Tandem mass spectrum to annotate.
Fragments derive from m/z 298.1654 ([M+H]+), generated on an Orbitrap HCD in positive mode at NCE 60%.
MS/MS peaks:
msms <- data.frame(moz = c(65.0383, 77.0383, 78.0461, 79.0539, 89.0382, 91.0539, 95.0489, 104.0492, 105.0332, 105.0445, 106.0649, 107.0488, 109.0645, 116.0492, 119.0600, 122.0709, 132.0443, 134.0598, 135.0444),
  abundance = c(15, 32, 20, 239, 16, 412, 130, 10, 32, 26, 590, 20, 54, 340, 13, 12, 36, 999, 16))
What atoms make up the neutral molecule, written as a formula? C16H19N5O. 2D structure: CNc1ccccc1C(=O)N1CCN(c2cnccn2)CC1.
